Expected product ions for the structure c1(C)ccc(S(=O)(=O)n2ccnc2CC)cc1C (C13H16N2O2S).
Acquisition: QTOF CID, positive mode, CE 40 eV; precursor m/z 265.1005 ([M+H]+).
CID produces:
77.0401 / 21 C6H5+
79.0557 / 22
103.0553 / 22 C8H7+
105.0707 / 100 C8H9+
133.0769 / 2
